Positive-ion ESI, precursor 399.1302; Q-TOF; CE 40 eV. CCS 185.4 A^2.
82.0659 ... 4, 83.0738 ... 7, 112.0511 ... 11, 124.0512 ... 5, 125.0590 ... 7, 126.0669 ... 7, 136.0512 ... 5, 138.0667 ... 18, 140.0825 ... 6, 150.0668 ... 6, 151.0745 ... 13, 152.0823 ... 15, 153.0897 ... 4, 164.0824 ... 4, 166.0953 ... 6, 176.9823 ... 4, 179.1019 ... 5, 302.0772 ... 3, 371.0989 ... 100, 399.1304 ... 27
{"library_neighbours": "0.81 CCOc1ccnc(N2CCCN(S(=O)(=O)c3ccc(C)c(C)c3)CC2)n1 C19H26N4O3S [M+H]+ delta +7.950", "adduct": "[M+H]+", "formula": "C17H20F2N4O3S", "fragments": "371.0989 C15H17F2N4O3S+, 152.0823 C7H10N3O+, 138.0667 C6H8N3O+", "groups": "sulfonamide; benzene ring; pyrimidine; aryl fluoride", "smiles": "CCOc1ccnc(N2CCCN(S(=O)(=O)c3cc(F)cc(F)c3)CC2)n1"}
